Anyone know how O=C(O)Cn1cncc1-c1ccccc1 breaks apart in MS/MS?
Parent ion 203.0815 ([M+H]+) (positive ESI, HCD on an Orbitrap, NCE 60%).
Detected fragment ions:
89.038 : 0.05
91.054 : 0.39
103.054 : 0.75
104.049 : 0.15
105.033 : 0.05
116.049 : 0.09
117.057 : 0.45
118.065 : 0.15
128.049 : 0.04 [C9H6N+]
130.065 : 1.00
143.060 : 0.05 [C9H7N2+]
144.068 : 0.23 [C9H8N2+]
145.076 : 0.08 [C9H9N2+]
157.076 : 0.84 [C10H9N2+]
158.084 : 0.06 [C10H10N2+]
203.082 : 0.04 [C11H11N2O2+]
